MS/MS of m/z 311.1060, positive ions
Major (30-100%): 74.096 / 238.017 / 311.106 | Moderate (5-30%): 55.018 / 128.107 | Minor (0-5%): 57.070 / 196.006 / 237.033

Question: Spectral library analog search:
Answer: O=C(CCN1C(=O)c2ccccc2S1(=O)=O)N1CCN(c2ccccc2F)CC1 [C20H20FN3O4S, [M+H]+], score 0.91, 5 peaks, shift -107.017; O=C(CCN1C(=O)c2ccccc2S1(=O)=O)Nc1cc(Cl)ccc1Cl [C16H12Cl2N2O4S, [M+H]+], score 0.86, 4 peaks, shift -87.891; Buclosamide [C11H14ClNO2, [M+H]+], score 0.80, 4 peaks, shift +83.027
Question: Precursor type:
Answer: [M+H]+
Question: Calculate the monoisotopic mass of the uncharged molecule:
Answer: 310.0987
Question: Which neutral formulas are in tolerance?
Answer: C14H18N2O4S (0.0 ppm), C12H12F2N6O2 (-0.8 ppm), C14H15F5O2 (-1.6 ppm), C14H16ClFN4O (-3.0 ppm), C7H15F5N6S (-3.8 ppm); 27 CHNOPSFCl formulas within 5 ppm
Question: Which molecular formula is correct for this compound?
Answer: C14H18N2O4S
Question: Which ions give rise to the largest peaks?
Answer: 238.017 C10H8NO4S+, 74.096 C4H12N+, 55.018 C3H3O+
Question: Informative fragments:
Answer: 57.070 = butyl cation
Question: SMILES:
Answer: CC(C)CNC(=O)CCN1C(=O)c2ccccc2S1(=O)=O
Question: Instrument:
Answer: Orbitrap ID-X
Question: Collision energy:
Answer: NCE 20%
